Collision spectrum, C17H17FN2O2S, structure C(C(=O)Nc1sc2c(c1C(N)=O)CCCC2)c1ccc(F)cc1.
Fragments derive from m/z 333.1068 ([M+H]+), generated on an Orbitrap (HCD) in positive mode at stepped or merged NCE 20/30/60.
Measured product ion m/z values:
91.0537 21 C7H7+
109.0445 341 C7H6F+
118.0647 22 C8H8N+
125.0415 30
135.0261 24 C8H7S+
152.0525 43 C8H10NS+
163.0210 35 C9H7OS+
180.0477 550 C9H10NOS+
316.0800 999 C17H15FNO2S+
